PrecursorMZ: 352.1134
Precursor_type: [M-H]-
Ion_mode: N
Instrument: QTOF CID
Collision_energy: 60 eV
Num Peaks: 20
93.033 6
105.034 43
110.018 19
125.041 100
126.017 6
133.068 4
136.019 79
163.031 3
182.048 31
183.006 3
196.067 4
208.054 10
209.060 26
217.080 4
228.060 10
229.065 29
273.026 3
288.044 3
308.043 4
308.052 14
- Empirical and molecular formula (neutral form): C16H20FN3O3S
- Compound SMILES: CCN(CC)c1ccc(NS(=O)(=O)c2ccc(OC)cc2F)cn1
- Molecule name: N-[6-(diethylamino)pyridin-3-yl]-2-fluoro-4-methoxybenzene-1-sulfonamide
